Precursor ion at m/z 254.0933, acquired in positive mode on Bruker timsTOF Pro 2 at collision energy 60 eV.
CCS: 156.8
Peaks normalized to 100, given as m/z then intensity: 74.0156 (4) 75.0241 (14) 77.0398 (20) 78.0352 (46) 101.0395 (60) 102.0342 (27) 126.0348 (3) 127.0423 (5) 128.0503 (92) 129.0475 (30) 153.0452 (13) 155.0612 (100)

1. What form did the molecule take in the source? [M+H]+
2. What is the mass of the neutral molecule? 253.0851
3. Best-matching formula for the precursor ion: C14H12N3O2+
4. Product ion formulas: 155.0612 C10H7N2+; 128.0503 C9H6N+; 101.0395 C8H5+
5. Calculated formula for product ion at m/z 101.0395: C8H5+
6. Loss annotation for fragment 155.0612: C4H5NO2
7. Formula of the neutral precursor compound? C14H11N3O2
8. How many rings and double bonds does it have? 11
9. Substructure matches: imide, nitrile, pyridine
10. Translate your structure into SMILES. N#Cc1c(CN2C(=O)CCC2=O)cn2ccccc12
11. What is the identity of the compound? 2-[(2,5-dioxopyrrolidin-1-yl)methyl]indolizine-1-carbonitrile
